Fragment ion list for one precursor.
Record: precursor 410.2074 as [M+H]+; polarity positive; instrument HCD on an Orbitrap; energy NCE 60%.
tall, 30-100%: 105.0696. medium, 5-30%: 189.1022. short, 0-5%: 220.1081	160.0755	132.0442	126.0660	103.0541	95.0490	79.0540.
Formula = C23H27N3O4
Smiles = Cc1ccc(Cn2nc(CCCc3ccc(OC(C)(C)C(=O)O)cc3)[nH]c2=O)cc1
